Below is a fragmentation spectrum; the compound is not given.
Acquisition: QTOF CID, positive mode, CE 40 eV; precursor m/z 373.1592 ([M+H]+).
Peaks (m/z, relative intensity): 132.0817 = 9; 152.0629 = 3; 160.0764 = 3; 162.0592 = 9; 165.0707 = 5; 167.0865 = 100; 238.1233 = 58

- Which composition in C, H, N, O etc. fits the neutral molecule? C20H24N2O3S
- Structure, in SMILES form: O=C(NCCN1CCS(=O)(=O)CC1)C(c1ccccc1)c1ccccc1
